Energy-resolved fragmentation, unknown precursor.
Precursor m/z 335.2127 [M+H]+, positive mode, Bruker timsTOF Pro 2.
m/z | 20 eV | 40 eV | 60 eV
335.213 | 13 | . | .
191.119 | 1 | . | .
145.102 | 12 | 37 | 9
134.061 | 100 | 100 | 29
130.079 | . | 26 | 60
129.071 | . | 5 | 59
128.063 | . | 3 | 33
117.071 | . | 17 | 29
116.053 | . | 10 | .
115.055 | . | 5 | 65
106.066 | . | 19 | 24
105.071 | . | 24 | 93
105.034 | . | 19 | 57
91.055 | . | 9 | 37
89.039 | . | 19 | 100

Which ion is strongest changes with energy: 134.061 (C8H8NO+) at the low end, 89.039 (C7H5+) at the high end.
MS2 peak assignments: 145.102 C11H13+, 134.061 C8H8NO+, 130.079 C10H10+, 129.071 C10H9+, 128.063 C10H8+, 117.071 C9H9+, 115.055 C9H7+, 106.066 C7H8N+
Elemental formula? C22H26N2O
Proposed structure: Cc1ccccc1C1CC(N(C(=O)c2ccc(CN)cc2)C2CC2)C1
